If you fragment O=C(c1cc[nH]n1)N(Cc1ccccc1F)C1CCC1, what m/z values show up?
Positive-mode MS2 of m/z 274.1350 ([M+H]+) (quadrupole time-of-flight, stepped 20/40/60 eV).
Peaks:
strong (>30%): 109.0452
medium (5-30%): 83.0294 220.0887 274.1355
weak (<5%): 95.0242
